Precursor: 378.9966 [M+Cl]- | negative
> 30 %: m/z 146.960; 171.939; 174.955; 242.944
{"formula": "C15H13BrN4O", "smiles": "N#Cc1cc(N2CCC(Oc3ccncc3Br)C2)ccn1", "instrument": "Orbitrap ID-X", "collision_energy": "merged NCE 15/20/60"}
